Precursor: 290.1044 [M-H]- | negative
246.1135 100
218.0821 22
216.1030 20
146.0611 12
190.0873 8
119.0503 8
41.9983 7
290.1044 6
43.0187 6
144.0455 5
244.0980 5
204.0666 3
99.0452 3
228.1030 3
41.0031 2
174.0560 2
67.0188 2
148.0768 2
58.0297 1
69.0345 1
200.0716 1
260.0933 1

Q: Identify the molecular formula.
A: C15H17NO5
Q: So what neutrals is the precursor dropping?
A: CO2 (carbon dioxide) to 246.1135
Q: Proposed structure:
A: O=C(NC(C(=O)O)c1ccc2c(c1)CCO2)C1CCCO1
Q: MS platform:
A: Orbitrap ID-X, MSn scans merged into one pseudo-MS2
Q: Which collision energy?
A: merged NCE 15/20/40/60
